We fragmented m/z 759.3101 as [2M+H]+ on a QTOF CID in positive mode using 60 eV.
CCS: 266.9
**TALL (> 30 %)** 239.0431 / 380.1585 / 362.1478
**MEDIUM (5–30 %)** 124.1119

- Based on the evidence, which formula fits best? C19H20F3N3O2
- Putative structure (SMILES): O=C(c1ccc(-n2ccc(C(F)(F)F)n2)cc1)N1CC2CCC(O)CC2C1
